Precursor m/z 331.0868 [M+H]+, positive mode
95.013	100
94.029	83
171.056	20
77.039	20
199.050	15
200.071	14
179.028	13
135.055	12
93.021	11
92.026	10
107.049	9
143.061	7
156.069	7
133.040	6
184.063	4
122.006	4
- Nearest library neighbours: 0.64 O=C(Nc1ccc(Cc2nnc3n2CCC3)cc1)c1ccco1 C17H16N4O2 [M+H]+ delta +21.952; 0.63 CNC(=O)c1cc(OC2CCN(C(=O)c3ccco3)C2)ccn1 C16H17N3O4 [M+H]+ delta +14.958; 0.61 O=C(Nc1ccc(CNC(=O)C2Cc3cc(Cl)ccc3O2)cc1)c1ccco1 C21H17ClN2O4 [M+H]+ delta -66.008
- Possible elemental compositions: C10H9F3N8O2 (-1.6 ppm), C15H14N4O3S (+2.6 ppm), C11H17ClF6O2 (-7.9 ppm), C15H17ClF2N2S (+7.9 ppm), C8H16F5N2O4P (+8.3 ppm); 86 CHNOPSFCl formulas within 10 ppm
- Provide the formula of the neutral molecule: C15H14N4O3S
- What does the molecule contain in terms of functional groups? amide; methoxy; thioether; benzene ring; furan
- Give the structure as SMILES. COc1ccc(-n2c(SCC(N)=O)nnc2-c2ccco2)cc1
- Instrument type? Bruker timsTOF Pro 2
- Collision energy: 60 eV
- Collision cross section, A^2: 173.4
